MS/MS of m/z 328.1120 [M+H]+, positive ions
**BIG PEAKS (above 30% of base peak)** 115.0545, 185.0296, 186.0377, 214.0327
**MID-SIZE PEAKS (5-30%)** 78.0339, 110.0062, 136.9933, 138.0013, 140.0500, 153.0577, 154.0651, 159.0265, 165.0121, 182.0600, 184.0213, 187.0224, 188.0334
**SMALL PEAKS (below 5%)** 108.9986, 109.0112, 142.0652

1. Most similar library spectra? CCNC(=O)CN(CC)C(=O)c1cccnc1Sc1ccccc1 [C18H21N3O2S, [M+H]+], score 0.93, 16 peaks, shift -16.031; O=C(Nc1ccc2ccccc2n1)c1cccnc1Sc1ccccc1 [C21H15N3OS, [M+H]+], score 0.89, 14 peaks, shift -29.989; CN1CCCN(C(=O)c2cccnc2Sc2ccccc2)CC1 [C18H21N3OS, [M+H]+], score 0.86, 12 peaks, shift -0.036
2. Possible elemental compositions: C25H13N (-0.2 ppm), C11H16F3N3O5 (+1.6 ppm), C17H17N3O2S (+1.8 ppm), C12H23FNO4PS (-6.8 ppm), C14H19Cl2N5 (+9.1 ppm); 57 CHNOPSFCl formulas within 10 ppm
3. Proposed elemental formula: C17H17N3O2S
4. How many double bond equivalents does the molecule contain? 11
5. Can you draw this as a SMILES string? C=CCNC(=O)CNC(=O)c1cccnc1Sc1ccccc1
6. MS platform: Bruker timsTOF Pro 2
7. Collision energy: 60 eV
8. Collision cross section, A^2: 183.7
